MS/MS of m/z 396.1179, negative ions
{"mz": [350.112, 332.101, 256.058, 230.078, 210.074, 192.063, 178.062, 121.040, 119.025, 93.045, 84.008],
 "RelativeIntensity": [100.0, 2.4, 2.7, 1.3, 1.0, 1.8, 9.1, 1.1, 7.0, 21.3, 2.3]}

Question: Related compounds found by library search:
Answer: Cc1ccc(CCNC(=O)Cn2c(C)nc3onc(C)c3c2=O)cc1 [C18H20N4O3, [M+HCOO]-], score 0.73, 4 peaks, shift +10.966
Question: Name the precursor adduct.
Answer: [M+HCOO]-
Question: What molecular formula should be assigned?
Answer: C17H16F3N3O2
Question: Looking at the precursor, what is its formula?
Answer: C18H17F3N3O4-
Question: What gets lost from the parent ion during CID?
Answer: CH2O2 (formic acid from the adduct) to 350.112
Question: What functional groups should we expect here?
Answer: amide, alcohol, benzene ring, pyrrolidine, pyrimidine, trifluoromethyl
Question: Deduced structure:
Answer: O=C(Cc1cncnc1)N1CC(O)CC1c1cccc(C(F)(F)F)c1
Question: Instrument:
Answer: Bruker timsTOF Pro 2
Question: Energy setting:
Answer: 20/40/60 eV combined
Question: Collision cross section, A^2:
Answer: 199.0
